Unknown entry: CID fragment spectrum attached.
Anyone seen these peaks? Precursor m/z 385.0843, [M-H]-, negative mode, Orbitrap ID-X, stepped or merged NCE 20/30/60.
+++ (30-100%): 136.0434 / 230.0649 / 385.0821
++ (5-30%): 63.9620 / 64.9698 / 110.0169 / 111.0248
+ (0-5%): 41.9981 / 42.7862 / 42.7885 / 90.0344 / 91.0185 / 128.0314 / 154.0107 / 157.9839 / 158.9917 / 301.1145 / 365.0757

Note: [M-H]- assumed; M = 385.0843 + 1.0073 = 386.0916 Da.
Mass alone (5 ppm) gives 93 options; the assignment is C17H17F3N2O3S, error +1.0 ppm, RDBE 9.
So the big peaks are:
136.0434 C4H10NO2S-, loss of C13H6F3NO
128.0314 C6H4F2N-, loss of C11H12FNO3S
64.9698 HO2S-, loss of C17H15F3N2O
63.9620 O2S-, loss of C17H16F3N2O
Note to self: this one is CCC(C)NS(=O)(=O)c1ccc(F)c(C(=O)Nc2ccc(F)c(F)c2)c1, C17H17F3N2O3S.
